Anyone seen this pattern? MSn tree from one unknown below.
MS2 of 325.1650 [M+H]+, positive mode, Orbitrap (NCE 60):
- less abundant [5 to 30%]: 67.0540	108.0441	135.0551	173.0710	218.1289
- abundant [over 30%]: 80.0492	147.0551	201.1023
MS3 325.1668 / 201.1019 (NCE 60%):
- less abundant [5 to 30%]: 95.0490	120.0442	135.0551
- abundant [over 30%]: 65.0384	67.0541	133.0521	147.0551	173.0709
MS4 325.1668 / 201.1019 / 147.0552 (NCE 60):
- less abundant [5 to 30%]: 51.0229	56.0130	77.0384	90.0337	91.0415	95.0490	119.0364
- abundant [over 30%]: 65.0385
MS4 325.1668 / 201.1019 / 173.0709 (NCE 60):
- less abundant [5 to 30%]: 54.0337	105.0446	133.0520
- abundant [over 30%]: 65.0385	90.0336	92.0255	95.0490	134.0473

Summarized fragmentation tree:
C18H21N4O2+, minus C6H8N2O gives C12H13N2O+, minus C4H6 gives C8H7N2O+
C18H21N4O2+, minus C6H8N2O gives C12H13N2O+, minus C2H4 gives C10H9N2O+
Question: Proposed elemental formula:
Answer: C18H20N4O2
Question: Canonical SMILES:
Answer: O=C(Cn1cccc1)NCC1CCCN1c1nc2ccccc2o1
